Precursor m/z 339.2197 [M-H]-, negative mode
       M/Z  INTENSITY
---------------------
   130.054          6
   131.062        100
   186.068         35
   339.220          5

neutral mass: 340.2263
formula: C20H28N4O
fragments: 186.068 C10H8N3O-; 131.062 C8H7N2-; 130.054 C8H6N2-
groups: urea; benzene ring; pyrrolidine; imidazole
smiles: CC1(C)CC2CC(C)(CN2C(=O)NCCc2nc3ccccc3[nH]2)C1
instrument: Bruker timsTOF Pro 2
collision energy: 40 eV
ccs: 185.0
